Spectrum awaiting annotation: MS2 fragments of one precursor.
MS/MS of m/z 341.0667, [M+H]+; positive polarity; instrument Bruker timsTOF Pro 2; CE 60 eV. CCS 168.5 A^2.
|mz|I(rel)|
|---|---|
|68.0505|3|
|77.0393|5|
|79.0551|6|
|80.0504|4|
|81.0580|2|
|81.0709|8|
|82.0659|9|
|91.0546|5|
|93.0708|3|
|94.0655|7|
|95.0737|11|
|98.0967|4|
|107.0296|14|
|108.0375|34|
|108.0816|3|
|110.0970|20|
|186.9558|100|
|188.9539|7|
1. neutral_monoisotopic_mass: 340.0587
2. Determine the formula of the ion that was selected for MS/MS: C15H19BrFN2O+
3. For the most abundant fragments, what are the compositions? 186.9558 C7H5BrF+; 110.0970 C7H12N+; 108.0375 C7H5F+; 107.0296 C7H4F+; 95.0737 C6H9N+
4. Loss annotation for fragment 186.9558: C8H14N2O
5. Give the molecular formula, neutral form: C15H18BrFN2O
6. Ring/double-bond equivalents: 7
7. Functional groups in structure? amide; secondary amine; benzene ring; piperidine; aryl fluoride; aryl bromide
8. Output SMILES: C(=O)(Cc1cc(F)ccc1Br)NC1CC12CCNCC2
